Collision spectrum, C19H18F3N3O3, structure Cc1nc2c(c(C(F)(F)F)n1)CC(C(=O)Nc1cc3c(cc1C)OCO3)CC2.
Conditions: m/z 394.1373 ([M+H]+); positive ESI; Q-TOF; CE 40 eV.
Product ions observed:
m=122.061 i=35 / m=150.056 i=37 / m=152.071 i=67 C8H10NO2+ / m=174.053 i=25 C8H7F3N+
m=195.073 i=40 / m=197.089 i=42 / m=213.064 i=31 C10H8F3N2+ / m=215.080 i=1000 C10H10F3N2+
m=306.124 i=30 C18H16N3O2+ / m=394.137 i=40 C19H19F3N3O3+
Collision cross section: 190.7
